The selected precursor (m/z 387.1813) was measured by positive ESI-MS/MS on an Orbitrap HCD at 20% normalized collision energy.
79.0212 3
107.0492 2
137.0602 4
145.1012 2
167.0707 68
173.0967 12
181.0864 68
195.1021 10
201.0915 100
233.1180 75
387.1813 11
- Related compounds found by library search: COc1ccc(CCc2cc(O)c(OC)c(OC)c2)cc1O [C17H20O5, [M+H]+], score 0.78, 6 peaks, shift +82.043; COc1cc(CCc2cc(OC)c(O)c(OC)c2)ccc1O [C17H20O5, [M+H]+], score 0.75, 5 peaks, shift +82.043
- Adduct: [M+H-H2O]+
- Which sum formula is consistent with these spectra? C22H28O7
- Precursor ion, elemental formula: C22H27O6+
- Which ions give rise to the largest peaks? 233.1180 C14H17O3+, 201.0915 C13H13O2+, 181.0864 C10H13O3+, 173.0967 C12H13O+, 167.0707 C9H11O3+
- What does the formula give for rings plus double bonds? 9
- Compound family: Tetrahydrofuran lignans
- Biosynthetic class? Shikimates and Phenylpropanoids / Lignans
- Molecular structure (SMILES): COc1cc(C2OC(c3cc(OC)c(O)c(OC)c3)C(C)C2C)cc(OC)c1O
- What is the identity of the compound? Fragransin B2
- In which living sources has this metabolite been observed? Licaria aurea
